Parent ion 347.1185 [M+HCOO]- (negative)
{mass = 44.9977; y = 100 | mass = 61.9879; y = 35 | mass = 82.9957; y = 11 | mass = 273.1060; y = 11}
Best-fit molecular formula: C15H18N4OS
functional_groups: urea, benzene ring
Structure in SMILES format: CC(NC(=O)N1Cc2ccccc2CC1C)c1csnn1
MS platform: Orbitrap ID-X
Which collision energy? 15% (normalized)
